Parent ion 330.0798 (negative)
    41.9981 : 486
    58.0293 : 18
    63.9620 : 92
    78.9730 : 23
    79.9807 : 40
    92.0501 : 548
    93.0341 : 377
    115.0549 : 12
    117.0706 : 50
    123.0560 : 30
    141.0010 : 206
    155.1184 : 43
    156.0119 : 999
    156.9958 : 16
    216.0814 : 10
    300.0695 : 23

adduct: [M-H]-
candidate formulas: C11H20Cl2FN3O3 (+1.5 ppm), C15H19F2NOS2 (-1.6 ppm), C17H17NO4S (-2.3 ppm); 36 CHNOPSFCl formulas within 5 ppm
formula: C17H17NO4S
fragments: 156.0119 C6H6NO2S-; 141.0010 C6H5O2S-; 41.9981 CNO-
smiles: O=C(CC1OCCc2ccccc21)NS(=O)(=O)c1ccccc1
instrument: Orbitrap ID-X
collision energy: NCE 60
